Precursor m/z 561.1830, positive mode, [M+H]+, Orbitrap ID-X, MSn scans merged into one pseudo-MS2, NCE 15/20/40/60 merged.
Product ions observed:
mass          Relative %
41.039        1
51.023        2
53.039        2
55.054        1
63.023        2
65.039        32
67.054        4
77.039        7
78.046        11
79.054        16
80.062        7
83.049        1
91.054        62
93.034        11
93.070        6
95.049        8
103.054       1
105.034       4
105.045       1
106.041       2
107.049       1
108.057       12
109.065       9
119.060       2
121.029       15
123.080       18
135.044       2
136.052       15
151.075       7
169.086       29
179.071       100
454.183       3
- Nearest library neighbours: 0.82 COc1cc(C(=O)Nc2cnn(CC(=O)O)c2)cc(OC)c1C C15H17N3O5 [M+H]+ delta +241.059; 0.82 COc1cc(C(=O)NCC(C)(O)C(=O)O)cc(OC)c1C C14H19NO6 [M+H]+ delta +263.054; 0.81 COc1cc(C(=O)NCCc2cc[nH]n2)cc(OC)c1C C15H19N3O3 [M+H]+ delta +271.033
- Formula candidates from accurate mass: C26H32N4O6S2 (-1.1 ppm), C18H37Cl2F3N6O2S2 (+1.5 ppm), C25H32Cl2F2N4O4 (-2.0 ppm); 330 CHNOPSFCl formulas within 5 ppm
- Suggest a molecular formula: C26H32N4O6S2
- Which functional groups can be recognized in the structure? amide; methoxy; sulfonamide; benzene ring; thiazole
- Putative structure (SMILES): CCNS(=O)(=O)NC(=O)c1csc(CN(CCCc2ccccc2)C(=O)c2cc(OC)c(C)c(OC)c2)n1
